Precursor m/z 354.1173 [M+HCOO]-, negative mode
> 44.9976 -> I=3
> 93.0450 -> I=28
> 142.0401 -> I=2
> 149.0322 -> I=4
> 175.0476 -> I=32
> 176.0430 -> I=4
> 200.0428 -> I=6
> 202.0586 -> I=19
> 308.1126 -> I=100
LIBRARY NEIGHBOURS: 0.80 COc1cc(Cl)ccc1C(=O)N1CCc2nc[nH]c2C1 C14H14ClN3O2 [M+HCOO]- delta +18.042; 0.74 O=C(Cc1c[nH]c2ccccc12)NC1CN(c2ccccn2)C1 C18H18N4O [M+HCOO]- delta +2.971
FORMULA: C14H14F3N5
PRECURSOR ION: C15H15F3N5O2-
SMILES: Cc1nc(NC2CN(c3ccccn3)C2)cc(C(F)(F)F)n1
INSTRUMENT: Orbitrap ID-X
COLLISION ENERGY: merged NCE 15/20/60
